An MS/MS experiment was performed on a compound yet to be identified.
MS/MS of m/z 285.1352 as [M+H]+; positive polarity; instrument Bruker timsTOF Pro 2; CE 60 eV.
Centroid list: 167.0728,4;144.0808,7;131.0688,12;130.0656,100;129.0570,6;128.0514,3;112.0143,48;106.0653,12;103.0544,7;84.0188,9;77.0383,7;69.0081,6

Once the [M+H]+ adduct is accounted for, M = 285.1352 - 1.0073 = 284.1279 Da.
Considering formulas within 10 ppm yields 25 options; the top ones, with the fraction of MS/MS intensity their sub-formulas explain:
C12H17FN4O3 -1.9 ppm, 100%
C15H16N4O2 +2.1 ppm, 98%
C12H20N4O2S -9.8 ppm, 98%
Parsimony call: C15H16N4O2 (+2.1 ppm, RDBE 10) beats C12H17FN4O3, which covers the fragments equally but needs more heteroatom kinds.
Formulas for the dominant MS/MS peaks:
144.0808 C10H10N+, loss of C5H7N3O2
130.0656 C9H8N+, loss of C6H9N3O2
112.0143 C3H2N3O2+, loss of C12H15N
106.0653 C7H8N+, loss of C8H9N3O2
103.0544 C8H7+, loss of C7H10N4O2
84.0188 C2H2N3O+, loss of C13H15NO
77.0383 C6H5+, loss of C9H12N4O2; phenyl
Fragmentation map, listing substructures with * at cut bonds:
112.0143 *C(=O)c1nc(=O)[nH][nH]1
84.0188 *c1nc(=O)[nH][nH]1
77.0383 *c1ccccc1*
Answer: C15H16N4O2, O=C(c1nc(=O)[nH][nH]1)N1CC2(CCCC2)c2ccccc21
